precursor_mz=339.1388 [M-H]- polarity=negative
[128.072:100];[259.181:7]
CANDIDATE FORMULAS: C16H24N2O4S (+1.2 ppm), C19H21ClN4 (+1.8 ppm), C19H23F3S (-3.5 ppm), C17H25O5P (+6.2 ppm), C16H21FN2O5 (+7.7 ppm); 57 CHNOPSFCl formulas within 10 ppm
FORMULA: C16H24N2O4S
FRAGMENTS: 128.072 C6H10NO2-
SMILES: CCCC(NS(=O)(=O)N1CCC(C(=O)O)CC1)c1ccccc1
INSTRUMENT: Bruker timsTOF Pro 2
COLLISION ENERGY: 40 eV
CCS: 189.6
